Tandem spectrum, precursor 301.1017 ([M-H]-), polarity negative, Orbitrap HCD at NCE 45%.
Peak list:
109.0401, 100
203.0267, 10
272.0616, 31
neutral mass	302.1089
candidate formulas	C16H18N2O2S (+0.3 ppm), C13H22ClF3S (+2.3 ppm), C11H18F4N2OS (+4.6 ppm); 23 CHNOPSFCl formulas within 5 ppm
formula	C16H18N2O2S
smiles	CCOc1ccc(-c2nc(NC(=O)C3CC3)sc2C)cc1
name	N-[4-(4-ethoxyphenyl)-5-methyl-1,3-thiazol-2-yl]cyclopropanecarboxamide
